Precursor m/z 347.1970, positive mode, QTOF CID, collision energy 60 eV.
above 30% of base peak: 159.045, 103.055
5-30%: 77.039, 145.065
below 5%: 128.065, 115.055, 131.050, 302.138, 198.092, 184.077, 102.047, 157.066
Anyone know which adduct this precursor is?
[M+H]+
For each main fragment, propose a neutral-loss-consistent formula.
159.045 C10H7O2+; 103.055 C8H7+; 77.039 C6H5+
How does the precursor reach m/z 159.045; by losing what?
C9H20N2O2
Determine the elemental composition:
C19H26N2O4
Enter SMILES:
COCC1(CN(C)C)COCCN1C(=O)c1cc2c(C)cccc2o1
